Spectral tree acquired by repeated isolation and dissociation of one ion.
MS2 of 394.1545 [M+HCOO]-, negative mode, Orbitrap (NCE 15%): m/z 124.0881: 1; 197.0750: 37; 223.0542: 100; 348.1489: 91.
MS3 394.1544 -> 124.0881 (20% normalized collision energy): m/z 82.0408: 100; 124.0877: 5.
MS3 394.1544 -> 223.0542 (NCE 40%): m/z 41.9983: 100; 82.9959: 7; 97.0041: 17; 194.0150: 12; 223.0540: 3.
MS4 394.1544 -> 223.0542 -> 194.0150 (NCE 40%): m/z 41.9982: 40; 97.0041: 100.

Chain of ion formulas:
C17H24N5O4S- -(C11H14N2O4S)-> C6H10N3-
C17H24N5O4S- -(C7H13N3O2)-> C10H11N2O2S- -(C2H5)-> C8H6N2O2S-
{"formula": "C16H23N5O2S", "smiles": "CCCn1nccc1NC(=O)NC(CC)C(=O)NCc1cccs1"}
